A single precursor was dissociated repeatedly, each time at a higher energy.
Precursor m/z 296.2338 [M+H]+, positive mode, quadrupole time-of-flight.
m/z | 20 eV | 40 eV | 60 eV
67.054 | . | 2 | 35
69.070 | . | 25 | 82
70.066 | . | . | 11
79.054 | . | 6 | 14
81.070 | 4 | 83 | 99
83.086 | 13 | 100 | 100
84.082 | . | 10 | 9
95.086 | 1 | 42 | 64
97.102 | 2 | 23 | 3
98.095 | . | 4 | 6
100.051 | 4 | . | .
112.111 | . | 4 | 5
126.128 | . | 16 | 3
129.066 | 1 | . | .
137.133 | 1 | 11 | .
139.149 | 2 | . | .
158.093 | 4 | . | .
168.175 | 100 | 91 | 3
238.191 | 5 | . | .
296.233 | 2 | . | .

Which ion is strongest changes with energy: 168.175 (C11H22N+) at the low end, 83.086 (C6H11+) at the high end.
- Which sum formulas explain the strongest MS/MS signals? 168.175 C11H22N+, 137.133 C10H17+, 126.128 C8H16N+, 97.102 C7H13+, 95.086 C7H11+, 83.086 C6H11+, 81.070 C6H9+, 79.054 C6H7+
- Identify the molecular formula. C16H29N3O2
- Can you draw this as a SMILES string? COC(C)c1noc(CNC2CC(C)CCC2C(C)C)n1
